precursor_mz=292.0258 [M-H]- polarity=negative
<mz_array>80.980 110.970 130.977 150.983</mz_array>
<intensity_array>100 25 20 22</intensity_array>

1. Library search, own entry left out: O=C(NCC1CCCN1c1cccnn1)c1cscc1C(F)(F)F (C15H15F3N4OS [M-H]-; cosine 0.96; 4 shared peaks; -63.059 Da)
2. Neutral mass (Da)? 293.0333
3. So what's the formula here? C11H10F3NO3S
4. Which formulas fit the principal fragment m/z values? 150.983 C5H2F3S-, 110.970 C5FS-, 80.980 C4HS-
5. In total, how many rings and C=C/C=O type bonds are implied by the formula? 6
6. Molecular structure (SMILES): C1CC1(CNC(=O)c1cscc1C(F)(F)F)C(=O)O
7. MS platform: Bruker timsTOF Pro 2
8. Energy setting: 60 eV
9. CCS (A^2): 171.0
